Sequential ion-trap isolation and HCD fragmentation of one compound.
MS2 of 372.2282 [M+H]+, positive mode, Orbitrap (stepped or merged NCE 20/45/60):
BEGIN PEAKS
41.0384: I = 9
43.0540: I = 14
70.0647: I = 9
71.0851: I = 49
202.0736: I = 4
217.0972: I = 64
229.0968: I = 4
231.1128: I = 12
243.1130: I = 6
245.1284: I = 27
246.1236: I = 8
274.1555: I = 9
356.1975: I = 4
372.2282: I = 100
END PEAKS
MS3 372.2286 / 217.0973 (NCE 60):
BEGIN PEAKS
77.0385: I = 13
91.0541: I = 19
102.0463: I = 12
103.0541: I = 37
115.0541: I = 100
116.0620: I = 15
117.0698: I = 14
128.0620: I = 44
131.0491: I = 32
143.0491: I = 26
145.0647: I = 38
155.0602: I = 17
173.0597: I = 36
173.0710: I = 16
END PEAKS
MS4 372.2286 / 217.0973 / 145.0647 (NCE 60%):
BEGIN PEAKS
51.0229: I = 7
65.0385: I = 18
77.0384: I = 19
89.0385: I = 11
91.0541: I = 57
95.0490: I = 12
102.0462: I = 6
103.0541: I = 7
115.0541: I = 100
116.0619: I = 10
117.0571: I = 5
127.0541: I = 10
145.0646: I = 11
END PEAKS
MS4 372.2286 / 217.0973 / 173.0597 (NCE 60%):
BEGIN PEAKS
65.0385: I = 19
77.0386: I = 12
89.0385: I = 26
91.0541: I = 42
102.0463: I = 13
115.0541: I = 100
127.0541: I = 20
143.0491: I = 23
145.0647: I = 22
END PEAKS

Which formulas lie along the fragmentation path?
C21H30N3O3+, minus C9H17NO gives C12H13N2O2+, minus CH4N2 gives C11H9O2+
Assigned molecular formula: C21H29N3O3. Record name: 1-[2-(3,4-DIMETHOXYPHENYL)-4H,5H,6H,7H,8H-PYRAZOLO[1,5-A][1,4]DIAZEPIN-5-YL]-2-ETHYLBUTAN-1-ONE. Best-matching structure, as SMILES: CCC(CC)C(=O)N1CCCn2nc(-c3ccc(OC)c(OC)c3)cc2C1.
